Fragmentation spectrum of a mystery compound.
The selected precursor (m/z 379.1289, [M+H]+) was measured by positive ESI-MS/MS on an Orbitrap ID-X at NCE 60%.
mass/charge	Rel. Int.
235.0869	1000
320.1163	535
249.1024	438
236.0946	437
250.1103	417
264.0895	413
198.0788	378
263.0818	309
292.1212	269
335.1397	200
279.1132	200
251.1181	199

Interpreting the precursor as [M+H]+ gives M = 379.1289 - 1.0073, i.e. 378.1216 Da.
Against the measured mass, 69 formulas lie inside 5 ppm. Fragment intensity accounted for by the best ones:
C21H18N2O5 +0.1 ppm, 100%
C13H19F5N2O5 +0.6 ppm, 92%
C19H20F2N2O2S +0.7 ppm, 94%
C15H19N6O4P +2.9 ppm, 96%
Since C21H18N2O5 explains more fragment intensity than any rival, it was chosen (+0.1 ppm, RDBE 14).
Assigned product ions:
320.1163 C19H16N2O3+, loss of C2H3O2
250.1103 C16H14N2O+, loss of C5H5O4
249.1024 C16H13N2O+, loss of C5H6O4
236.0946 C15H12N2O+, loss of C6H7O4
235.0869 C15H11N2O+, loss of C6H8O4
Substructures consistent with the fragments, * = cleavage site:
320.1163 *c1c(C(*)(O)CC)cc2n(c1=O)Cc1cc3c(OC)cccc3nc1-2
Natural-product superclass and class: Alkaloids > Tryptophan alkaloids
Organisms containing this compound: Nothapodytes nimmoniana, Ophiorrhiza pumila, among others
What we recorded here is 9-Methoxycamptothecin, with formula C21H18N2O5 and SMILES c1c2c(nc3cccc(OC)c13)-c1cc3c(c(=O)n1C2)COC(=O)C3(O)CC.
